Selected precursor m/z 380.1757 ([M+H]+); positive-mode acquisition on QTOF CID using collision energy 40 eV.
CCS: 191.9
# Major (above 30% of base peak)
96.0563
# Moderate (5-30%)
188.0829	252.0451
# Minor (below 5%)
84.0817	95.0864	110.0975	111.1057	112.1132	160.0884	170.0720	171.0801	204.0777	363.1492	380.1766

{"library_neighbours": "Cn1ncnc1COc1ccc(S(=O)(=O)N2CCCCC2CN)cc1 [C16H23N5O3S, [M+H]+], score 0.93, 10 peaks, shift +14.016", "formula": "C17H25N5O3S", "precursor_ion": "C17H26N5O3S+", "name": "1-(1-{4-[(1-methyl-1H-1,2,4-triazol-5-yl)methoxy]benzenesulfonyl}piperidin-2-yl)ethan-1-amine", "smiles": "CC(N)C1CCCCN1S(=O)(=O)c1ccc(OCc2ncnn2C)cc1"}
